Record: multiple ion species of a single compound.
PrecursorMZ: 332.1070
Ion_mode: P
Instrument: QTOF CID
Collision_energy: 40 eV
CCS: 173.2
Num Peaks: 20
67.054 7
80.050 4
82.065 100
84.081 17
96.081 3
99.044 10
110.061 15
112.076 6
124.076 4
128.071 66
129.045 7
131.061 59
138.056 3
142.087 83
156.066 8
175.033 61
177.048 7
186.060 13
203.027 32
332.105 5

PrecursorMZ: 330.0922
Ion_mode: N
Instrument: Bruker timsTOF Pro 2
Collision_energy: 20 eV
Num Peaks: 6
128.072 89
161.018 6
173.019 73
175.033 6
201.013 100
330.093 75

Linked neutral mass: 331.0997 from 332.1070 as [M+H]+; 331.0995 from 330.0922 as [M-H]-
formula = C16H17N3O3S
fragments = from the [M-H]- precursor, 201.013 C10H5N2OS-; 175.033 C9H7N2S-; 173.019 C9H5N2S-; 161.018 C8H5N2S-; 128.072 C6H10NO2-
smiles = O=C(O)C1CCN(C(=O)CSc2ncnc3ccccc23)CC1
